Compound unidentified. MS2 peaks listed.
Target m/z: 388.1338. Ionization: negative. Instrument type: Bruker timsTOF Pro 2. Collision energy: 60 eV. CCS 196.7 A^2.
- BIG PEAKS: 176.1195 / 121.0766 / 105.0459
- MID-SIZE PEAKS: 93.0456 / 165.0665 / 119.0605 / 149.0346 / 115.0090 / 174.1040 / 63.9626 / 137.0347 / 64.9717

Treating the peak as [M-H]- leaves a neutral of 388.1338 + 1.0073 = 389.1411 Da.
111 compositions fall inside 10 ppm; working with C19H23N3O4S (+0.4 ppm; RDBE 10).
The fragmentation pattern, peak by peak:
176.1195 C10H14N3-, loss of C9H8O4S
165.0665 C8H9N2O2-, loss of C11H13NO2S
149.0346 C7H5N2O2-, loss of C12H17NO2S
121.0766 C7H9N2-, loss of C12H13NO4S
119.0605 C7H7N2-, loss of C12H15NO4S
105.0459 C6H5N2-, loss of C13H17NO4S
93.0456 C5H5N2-, loss of C14H17NO4S
Substructures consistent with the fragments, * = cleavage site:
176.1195 *NC1CCN(c2ccc(*)cn2)CC1
Spectrum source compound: c1(N2CCC(NS(=O)(=O)Cc3ccccc3C)CC2)ccc(C(=O)O)cn1, C19H23N3O4S.
